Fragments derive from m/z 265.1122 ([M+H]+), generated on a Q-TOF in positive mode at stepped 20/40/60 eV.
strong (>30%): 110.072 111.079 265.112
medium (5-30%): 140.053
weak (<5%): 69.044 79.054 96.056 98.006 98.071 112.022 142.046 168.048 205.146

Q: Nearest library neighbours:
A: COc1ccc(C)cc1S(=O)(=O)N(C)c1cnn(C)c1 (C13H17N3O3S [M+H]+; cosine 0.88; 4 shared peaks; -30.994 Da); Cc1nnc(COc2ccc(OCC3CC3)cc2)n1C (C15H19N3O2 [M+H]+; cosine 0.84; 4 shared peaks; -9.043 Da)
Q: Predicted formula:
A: C12H16N4OS
Q: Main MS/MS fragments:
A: 140.053 C7H10NS+; 112.022 C5H6NS+; 110.072 C5H8N3+
Q: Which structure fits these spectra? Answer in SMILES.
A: Cc1nnc(Cn2c3c(sc2=O)CCCC3)n1C
Q: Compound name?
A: 3-[(4,5-dimethyl-4H-1,2,4-triazol-3-yl)methyl]-2,3,4,5,6,7-hexahydro-1,3-benzothiazol-2-one
